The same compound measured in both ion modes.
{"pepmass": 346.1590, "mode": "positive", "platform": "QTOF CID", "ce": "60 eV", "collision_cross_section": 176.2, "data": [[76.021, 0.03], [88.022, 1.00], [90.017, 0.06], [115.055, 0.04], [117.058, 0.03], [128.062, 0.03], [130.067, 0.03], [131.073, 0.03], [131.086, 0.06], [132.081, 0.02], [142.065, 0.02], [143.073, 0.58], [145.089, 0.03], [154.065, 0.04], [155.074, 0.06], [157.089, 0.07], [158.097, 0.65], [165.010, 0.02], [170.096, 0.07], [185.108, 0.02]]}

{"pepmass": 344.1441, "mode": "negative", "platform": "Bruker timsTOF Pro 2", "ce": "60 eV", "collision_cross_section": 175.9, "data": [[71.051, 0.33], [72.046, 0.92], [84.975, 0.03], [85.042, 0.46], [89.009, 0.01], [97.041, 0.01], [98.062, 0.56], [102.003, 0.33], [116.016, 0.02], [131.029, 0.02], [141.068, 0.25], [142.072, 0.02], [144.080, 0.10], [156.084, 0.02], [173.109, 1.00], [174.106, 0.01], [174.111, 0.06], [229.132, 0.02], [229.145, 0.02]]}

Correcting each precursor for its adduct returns 345.1517 from 346.1590 as [M+H]+, 345.1514 from 344.1441 as [M-H]-.
{"formula": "C18H23N3O2S", "fragments": "from the [M-H]- precursor, 173.109 C11H13N2-; 102.003 C3H4NOS-; 98.062 C5H8NO-; 72.046 C3H6NO-; 71.051 C4H7O-", "smiles": "CCC(=O)N1CSCC1C(=O)NCCc1c[nH]c2cc(C)ccc12"}
